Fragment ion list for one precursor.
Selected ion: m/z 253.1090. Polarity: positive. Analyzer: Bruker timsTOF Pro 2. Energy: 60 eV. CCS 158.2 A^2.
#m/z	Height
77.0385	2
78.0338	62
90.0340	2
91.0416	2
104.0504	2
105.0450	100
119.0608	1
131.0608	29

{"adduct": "[M+H]+", "formula": "C14H12N4O", "smiles": "O=C(NCc1cn2ccccc2n1)c1ccncc1"}
